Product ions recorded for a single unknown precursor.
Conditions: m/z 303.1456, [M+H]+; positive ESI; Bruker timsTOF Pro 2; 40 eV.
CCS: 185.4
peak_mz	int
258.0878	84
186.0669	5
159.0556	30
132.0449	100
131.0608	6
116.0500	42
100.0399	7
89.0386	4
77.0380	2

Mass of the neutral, [M+H]+ basis: 303.1456 - 1.0073 = 302.1383 Da
Neutral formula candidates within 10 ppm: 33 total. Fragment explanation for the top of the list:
C15H18N4O3 +1.4 ppm, 99%
C9H19N8O2P +4.8 ppm, 88%
C15H21ClF2N2 +7.3 ppm, 67%
C13H17F3N4O +9.5 ppm, 55%
C15H18N4O3 explains the most fragment signal, so it is taken as the formula (+1.4 ppm, 9 rings plus double bonds).
Explained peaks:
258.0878 C13H12N3O3+, loss of dimethylamine or ethylamine (C2H7N)
186.0669 C10H8N3O+, loss of C5H11NO2
159.0556 C9H7N2O+, loss of C6H12N2O2
131.0608 C8H7N2+, loss of C7H12N2O3
116.0500 C8H6N+, loss of C7H13N3O3
100.0399 C4H6NO2+, loss of C11H13N3O
89.0386 C7H5+, loss of C8H14N4O3
Bond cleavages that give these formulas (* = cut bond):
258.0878 *Cc1ccc(-c2noc(C3NC(=O)OC3C)n2)cc1
159.0556 *Cc1ccc(-c2noc(*)n2)cc1
100.0399 *C1NC(=O)OC1C
89.0386 *Cc1ccc(*)cc1
Solution: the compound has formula C15H18N4O3 and SMILES n1oc(C2NC(=O)OC2C)nc1-c1ccc(CN(C)C)cc1.
